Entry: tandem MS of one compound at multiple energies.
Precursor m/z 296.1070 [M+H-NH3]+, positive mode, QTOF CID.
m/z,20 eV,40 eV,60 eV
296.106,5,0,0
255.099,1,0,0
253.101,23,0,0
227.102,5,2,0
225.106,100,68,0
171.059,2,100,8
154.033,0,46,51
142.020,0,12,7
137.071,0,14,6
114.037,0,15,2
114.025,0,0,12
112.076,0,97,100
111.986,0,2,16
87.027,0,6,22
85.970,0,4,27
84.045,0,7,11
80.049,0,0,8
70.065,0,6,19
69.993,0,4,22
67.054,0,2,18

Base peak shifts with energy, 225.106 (C11H17N2OS+) first, then 112.076 (C6H10NO+) at the top of the ramp.
Interpreted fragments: 253.101 C12H17N2O2S+, 225.106 C11H17N2OS+, 171.059 C7H11N2OS+, 154.033 C7H8NOS+, 142.020 C5H6N2OS+, 137.071 C7H9N2O+, 114.037 C5H8NS+, 114.025 C4H6N2S+
Deduce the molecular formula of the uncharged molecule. C13H20N4O3S
Resolved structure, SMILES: NC(=O)NC(=O)C(Sc1nc(O)cc(CCC)n1)C(C)C
